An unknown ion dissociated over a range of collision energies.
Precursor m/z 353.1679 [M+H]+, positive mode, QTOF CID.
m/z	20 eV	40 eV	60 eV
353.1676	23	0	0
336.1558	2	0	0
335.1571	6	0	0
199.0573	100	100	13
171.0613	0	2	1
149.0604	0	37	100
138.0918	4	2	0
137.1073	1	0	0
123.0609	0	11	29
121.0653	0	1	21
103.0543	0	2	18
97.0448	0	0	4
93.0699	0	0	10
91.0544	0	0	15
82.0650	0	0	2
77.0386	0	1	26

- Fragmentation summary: 199.0573 C10H9F2O2+; 123.0609 C8H8F+; 121.0653 C8H9O+; 103.0543 C8H7+; 91.0544 C7H7+; 77.0386 C6H5+
- Deduce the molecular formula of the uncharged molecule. C18H22F2N2O3
- Structure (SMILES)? Cc1cc(C(=O)NC2CCC(=O)NC23CCC3)cc(C)c1OC(F)F
